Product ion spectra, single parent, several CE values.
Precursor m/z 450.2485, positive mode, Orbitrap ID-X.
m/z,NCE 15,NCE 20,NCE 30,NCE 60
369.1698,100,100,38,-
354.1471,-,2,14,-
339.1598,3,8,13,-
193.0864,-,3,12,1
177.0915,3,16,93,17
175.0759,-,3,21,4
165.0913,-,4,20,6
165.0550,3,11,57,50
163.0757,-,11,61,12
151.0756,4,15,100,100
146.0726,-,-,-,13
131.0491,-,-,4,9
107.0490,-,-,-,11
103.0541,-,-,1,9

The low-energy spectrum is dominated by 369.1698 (C22H25O5+), the high-energy spectrum by 151.0756 (C9H11O2+).
Q: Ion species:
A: [M+NH4]+
Q: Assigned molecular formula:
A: C24H32O7
Q: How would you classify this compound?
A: Lignans, neolignans and related compounds / Dibenzylbutane lignans
Q: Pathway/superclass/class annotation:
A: Shikimates and Phenylpropanoids > Lignans
Q: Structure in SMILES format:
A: COCC(Cc1ccc(OC)c(OC)c1)C(COC)Cc1cc(OC)c2c(c1)OCO2
Q: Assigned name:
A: Niranthin
